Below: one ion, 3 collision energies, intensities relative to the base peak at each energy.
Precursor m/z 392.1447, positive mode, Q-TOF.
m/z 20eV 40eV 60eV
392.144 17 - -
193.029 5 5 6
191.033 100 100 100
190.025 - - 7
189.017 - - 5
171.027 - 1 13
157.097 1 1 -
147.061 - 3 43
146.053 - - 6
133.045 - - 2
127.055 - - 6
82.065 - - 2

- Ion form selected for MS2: [M+H]+
- Elemental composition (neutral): C19H22FN3O3S
- Annotated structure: C1(OCC(N)=O)CCN(CC(=O)NC(c2ccc(F)cc2)c2cccs2)C1
